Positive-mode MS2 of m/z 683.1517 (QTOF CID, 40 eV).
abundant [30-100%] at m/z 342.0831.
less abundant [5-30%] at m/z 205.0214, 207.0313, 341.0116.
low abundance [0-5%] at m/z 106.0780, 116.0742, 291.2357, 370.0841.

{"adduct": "[2M+H]+", "neutral_mass": "341.0731", "precursor_ion": "C36H27Cl2F2N6O2+", "formula": "C18H13ClFN3O", "rdbe": "13", "smiles": "O=C(c1cnn(-c2ccccc2Cl)c1)N1CCc2ccc(F)cc21"}
